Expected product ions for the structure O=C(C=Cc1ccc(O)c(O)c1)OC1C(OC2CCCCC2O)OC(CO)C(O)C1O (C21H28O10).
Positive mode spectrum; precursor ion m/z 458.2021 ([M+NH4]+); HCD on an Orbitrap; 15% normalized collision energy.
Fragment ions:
163.0392 = 14 (C9H7O3+), 325.0921 = 100 (C15H17O8+)
